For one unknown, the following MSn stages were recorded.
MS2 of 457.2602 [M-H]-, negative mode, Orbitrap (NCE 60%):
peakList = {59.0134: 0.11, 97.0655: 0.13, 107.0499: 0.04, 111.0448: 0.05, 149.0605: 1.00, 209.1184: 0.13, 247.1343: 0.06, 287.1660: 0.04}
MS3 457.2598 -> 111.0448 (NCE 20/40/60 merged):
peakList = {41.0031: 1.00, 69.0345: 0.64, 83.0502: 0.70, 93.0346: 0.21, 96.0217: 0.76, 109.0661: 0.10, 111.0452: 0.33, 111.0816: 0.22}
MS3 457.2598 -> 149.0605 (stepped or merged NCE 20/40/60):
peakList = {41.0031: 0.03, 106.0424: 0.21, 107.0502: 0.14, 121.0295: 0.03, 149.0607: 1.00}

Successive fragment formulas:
C27H37O6- -(C21H30O4)-> C6H7O2-
C27H37O6- -(C18H28O4)-> C9H9O2-
1. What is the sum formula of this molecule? C27H38O6
2. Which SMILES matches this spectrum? CC(CCC(=O)O)C1CC(=O)C2(C)C3=C(C(=O)CC12C)C1(C)CCC(=O)C(C)(C)C1CC3O
3. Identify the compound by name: lucidenic acid A
